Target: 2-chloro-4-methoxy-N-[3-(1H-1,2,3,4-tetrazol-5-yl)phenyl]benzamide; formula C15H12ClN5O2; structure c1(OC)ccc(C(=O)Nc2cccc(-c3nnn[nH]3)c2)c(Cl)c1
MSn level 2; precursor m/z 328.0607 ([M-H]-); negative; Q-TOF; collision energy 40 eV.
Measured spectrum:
103.043 7
126.994 31
140.053 11
220.040 100
221.047 65
235.053 7
256.016 8
257.025 10
300.047 14
